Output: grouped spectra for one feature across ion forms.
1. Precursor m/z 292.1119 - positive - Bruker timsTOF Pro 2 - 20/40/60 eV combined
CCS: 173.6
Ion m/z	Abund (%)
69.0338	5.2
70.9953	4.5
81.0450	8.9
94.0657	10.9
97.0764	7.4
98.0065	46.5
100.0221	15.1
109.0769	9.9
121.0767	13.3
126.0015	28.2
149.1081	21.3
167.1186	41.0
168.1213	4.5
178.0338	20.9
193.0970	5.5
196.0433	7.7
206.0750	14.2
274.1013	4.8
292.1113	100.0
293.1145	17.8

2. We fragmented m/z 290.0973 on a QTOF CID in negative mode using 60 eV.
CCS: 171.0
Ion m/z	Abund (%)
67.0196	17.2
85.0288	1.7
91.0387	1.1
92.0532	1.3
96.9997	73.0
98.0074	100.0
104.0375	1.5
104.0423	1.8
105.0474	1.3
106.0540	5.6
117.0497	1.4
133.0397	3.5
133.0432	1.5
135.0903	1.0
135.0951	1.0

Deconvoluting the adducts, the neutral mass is 291.1046 from 292.1119 as [M+H]+, 291.1046 from 290.0973 as [M-H]-.
1. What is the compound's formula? C14H17N3O2S
2. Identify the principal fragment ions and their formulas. from the [M-H]- precursor, 133.0397 C7H5N2O-; 106.0540 C6H6N2-; 98.0074 C4H4NS-; 96.9997 C4H3NS-; 67.0196 C4H3O-
3. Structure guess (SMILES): CCn1cc(C2OCCC2C(=O)Nc2ccsc2)cn1
